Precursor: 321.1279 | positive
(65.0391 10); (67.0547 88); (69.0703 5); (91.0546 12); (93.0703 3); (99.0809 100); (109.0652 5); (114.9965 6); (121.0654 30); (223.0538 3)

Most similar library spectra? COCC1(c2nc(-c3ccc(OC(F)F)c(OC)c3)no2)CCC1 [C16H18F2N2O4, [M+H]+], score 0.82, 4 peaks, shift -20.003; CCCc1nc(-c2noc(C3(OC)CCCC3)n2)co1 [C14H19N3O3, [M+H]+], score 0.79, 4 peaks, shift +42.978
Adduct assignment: [M+H]+
Write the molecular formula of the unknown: C16H20N2O3S
Key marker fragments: 91.0546 = benzyl/tropylium
In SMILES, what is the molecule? COc1ccccc1Cc1nnc(SC2CCCC2OC)o1
MS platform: Bruker timsTOF Pro 2
CE: 40 eV
Collision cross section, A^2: 174.9
